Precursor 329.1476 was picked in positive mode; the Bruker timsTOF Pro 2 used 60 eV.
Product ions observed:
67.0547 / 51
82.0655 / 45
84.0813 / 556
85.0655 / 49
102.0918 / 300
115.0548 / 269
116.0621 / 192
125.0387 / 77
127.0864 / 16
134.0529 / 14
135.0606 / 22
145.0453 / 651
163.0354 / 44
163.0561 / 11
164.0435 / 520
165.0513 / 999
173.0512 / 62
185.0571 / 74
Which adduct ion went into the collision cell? [M+H]+. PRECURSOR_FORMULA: C16H20F3N2O2+. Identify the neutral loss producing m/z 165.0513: C6H13FN2O2. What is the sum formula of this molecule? C16H19F3N2O2. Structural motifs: alcohol, urea, benzene ring, pyrrolidine, trifluoromethyl. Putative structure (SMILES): C1CC(NC(=O)N2CCCC2CO)(C(F)(F)F)c2ccccc21. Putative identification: 2-(hydroxymethyl)-N-[1-(trifluoromethyl)-2,3-dihydro-1H-inden-1-yl]pyrrolidine-1-carboxamide.
